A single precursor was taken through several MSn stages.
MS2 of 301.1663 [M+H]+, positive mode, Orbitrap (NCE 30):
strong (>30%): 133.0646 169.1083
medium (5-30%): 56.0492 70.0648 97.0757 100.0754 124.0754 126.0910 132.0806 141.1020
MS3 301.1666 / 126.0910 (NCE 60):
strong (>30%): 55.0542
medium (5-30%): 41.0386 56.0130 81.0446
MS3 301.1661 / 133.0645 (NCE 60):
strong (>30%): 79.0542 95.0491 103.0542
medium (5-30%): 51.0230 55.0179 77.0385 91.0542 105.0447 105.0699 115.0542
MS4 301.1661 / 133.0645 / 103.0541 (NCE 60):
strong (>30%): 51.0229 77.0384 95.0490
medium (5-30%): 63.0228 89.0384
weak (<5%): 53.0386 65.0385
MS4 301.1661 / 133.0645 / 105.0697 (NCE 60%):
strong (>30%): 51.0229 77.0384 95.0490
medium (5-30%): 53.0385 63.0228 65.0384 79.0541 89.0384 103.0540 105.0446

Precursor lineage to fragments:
C16H21N4O2+, minus C7H12N4O gives C9H9O+, minus CH2O gives C8H7+
C16H21N4O2+, minus C7H12N4O gives C9H9O+, minus CO gives C8H9+
Formula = C16H20N4O2
Smiles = OC1c2ccccc2CC1n1cc(CN2CCOCC2)nn1
